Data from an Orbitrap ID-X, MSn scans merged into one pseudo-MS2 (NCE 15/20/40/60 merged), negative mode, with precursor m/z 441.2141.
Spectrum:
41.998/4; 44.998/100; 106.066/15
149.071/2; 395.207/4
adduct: [M+HCOO]-
candidate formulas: C22H28N4O3 (-0.6 ppm), C18H32F3N2O2P (+1.4 ppm), C15H25FN10O2 (+3.3 ppm); 32 CHNOPSFCl formulas within 5 ppm
formula: C22H28N4O3
fragments: 106.066 C7H8N-; 44.998 CHO2-; 41.998 CNO-
smiles: Cc1ccc(NC(=O)NCC(c2ccc3c(c2)OCO3)N2CCN(C)CC2)cc1
